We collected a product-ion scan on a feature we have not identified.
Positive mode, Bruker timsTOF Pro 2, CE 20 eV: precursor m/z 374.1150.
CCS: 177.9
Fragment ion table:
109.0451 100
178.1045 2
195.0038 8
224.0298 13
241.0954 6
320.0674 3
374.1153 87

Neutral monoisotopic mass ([M+H]+): 374.1150 - 1.0073 = 373.1077 Da
Formula: C16H18F3N3O2S, +1.5 ppm, RDBE 8 (one of 120 candidates at 10 ppm).
Consistent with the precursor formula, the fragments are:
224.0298 C6H8F2N3O2S+, loss of C10H11F
195.0038 C5H5F2N2O2S+, loss of C11H14FN
109.0451 C7H6F+, loss of C9H13F2N3O2S; fluorobenzyl
For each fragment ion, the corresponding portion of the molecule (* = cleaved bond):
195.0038 *S(=O)(=O)c1cnn(CC(F)F)c1
109.0451 *Cc1ccc(F)cc1
We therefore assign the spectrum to O=S(=O)(c1cnn(CC(F)F)c1)N(Cc1ccc(F)cc1)CC1CC1, a compound of formula C16H18F3N3O2S.
